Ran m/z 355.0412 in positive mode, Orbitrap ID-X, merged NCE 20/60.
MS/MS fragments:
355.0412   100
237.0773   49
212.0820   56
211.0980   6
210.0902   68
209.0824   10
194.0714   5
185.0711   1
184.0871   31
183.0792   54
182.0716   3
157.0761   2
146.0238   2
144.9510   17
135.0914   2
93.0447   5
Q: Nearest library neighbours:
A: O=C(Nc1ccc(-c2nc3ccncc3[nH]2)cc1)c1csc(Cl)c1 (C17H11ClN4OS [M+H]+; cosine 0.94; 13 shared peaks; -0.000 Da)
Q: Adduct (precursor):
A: [M+H]+
Q: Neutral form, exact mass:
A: 354.0342
Q: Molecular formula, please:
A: C17H11ClN4OS
Q: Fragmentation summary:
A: 237.0773 C13H9N4O+, 211.0980 C12H11N4+, 209.0824 C12H9N4+, 194.0714 C12H8N3+, 144.9510 C5H2ClOS+
Q: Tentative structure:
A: c1(C(=O)Nc2ccc(-c3nc4ccncc4[nH]3)cc2)cc(Cl)cs1
